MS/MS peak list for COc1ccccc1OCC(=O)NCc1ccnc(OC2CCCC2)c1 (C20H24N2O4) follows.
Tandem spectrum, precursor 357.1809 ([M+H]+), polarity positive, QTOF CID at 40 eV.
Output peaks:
Weak (up to 5%):
109.0291 [C6H5O2+] 165.0650 [C8H9N2O2+]
Medium (5 to 30%):
124.0544 [C7H8O2+] 125.0717 [C6H9N2O+] 289.1190 [C15H17N2O4+] 166.0742 [C8H10N2O2+] 108.0454 [C6H6NO+] 120.0449 [C7H6NO+] 121.0528 [C7H7NO+] 107.0500 [C7H7O+] 121.0290 [C7H5O2+] 96.0451 [C5H6NO+] 94.0659 [C6H8N+] 149.0478 [C8H7NO2+]
Strong (over 30%):
122.0375 [C7H6O2+] 123.0566 [C6H7N2O+] 136.0400 [C7H6NO2+]
CCS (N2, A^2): 185.5
